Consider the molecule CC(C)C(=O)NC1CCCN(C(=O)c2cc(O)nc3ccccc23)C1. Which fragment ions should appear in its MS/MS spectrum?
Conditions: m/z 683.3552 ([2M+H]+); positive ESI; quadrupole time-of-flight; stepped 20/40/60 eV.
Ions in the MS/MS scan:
mz,intensity,formula
342.182,100,C19H24N3O3+
255.114,26,C15H15N2O2+
272.139,17,C15H18N3O2+
158.060,2,C10H8NO+
